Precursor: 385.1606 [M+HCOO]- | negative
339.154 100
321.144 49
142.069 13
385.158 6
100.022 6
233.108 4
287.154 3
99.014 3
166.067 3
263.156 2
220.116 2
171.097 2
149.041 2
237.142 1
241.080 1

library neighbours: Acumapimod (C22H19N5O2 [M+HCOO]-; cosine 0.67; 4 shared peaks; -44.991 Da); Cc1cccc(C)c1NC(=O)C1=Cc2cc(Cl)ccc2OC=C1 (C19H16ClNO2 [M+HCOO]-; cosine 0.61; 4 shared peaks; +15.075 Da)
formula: C17H25FN2O2S
precursor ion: C18H26FN2O4S-
smiles: CC(C)(CNC(=O)CCc1cccc(F)c1)N1CCS(=O)CC1
instrument: Bruker timsTOF Pro 2
collision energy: 20/40/60 eV combined
ccs: 191.1
